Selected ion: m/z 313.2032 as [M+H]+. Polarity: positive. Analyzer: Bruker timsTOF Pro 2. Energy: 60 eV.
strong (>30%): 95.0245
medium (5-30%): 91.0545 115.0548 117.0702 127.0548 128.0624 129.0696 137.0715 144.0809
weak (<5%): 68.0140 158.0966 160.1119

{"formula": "C18H24N4O", "groups": "amide; tertiary amine; benzene ring; pyrrolidine; imidazole", "smiles": "CC(C)n1cnc(C(=O)NC2CN(C)CC2c2ccccc2)c1"}
